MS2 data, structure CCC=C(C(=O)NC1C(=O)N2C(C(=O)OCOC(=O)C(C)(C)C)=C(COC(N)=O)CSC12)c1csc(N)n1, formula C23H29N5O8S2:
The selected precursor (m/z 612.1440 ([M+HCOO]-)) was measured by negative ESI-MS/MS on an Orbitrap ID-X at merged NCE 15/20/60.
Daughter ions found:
236.049:100 101.060:18 57.975:12 523.131:9 174.067:9 149.072:8 180.023:5 208.055:5 434.058:4 391.053:4 158.072:4 254.042:2
